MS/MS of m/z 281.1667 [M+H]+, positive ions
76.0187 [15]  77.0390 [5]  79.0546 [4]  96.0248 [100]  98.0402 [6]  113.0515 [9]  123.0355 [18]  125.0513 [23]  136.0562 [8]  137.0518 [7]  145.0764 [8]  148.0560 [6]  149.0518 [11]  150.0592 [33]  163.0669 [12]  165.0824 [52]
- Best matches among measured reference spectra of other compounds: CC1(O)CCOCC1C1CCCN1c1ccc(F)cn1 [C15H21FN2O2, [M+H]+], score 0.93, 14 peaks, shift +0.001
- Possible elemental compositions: C15H21FN2O2 (+2.6 ppm), C10H22ClFN6 (+5.6 ppm), C12H25FN2O2S (-9.5 ppm); 13 CHNOPSFCl formulas within 10 ppm
- Give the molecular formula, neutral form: C15H21FN2O2
- Can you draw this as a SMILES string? c1(N2CCCC2C2COCCC2(C)O)ncccc1F
- Compound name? 3-[1-(3-fluoropyridin-2-yl)pyrrolidin-2-yl]-4-methyloxan-4-ol
- Instrument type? Bruker timsTOF Pro 2
- Which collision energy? 60 eV
- Collision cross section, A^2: 158.4
